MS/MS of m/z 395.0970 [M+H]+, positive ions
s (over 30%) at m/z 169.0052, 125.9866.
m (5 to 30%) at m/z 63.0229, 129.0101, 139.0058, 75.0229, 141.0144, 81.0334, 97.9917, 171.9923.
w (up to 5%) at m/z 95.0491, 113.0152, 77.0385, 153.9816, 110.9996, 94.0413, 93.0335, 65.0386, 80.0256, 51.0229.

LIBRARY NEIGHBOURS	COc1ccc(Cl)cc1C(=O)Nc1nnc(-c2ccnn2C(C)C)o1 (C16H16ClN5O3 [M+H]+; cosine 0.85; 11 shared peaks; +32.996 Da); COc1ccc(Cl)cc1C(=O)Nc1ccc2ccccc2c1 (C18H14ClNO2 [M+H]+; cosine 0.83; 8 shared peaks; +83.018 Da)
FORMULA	C19H17ClF2N2O3
FRAGMENTS	169.0052 C8H6ClO2+, 141.0144 C7H3F2O+, 129.0101 C6H6ClO+, 125.9866 C6H3ClO+, 75.0229 C6H3+
DIAGNOSTIC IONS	77.0385 = phenyl
SMILES	COc1ccc(Cl)cc1C(=O)N1CCN(C(=O)c2ccc(F)cc2F)CC1
NAME	1-(5-chloro-2-methoxybenzoyl)-4-(2,4-difluorobenzoyl)piperazine
INSTRUMENT	Orbitrap ID-X, MSn scans merged into one pseudo-MS2
COLLISION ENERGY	NCE 20/30/40/60 merged
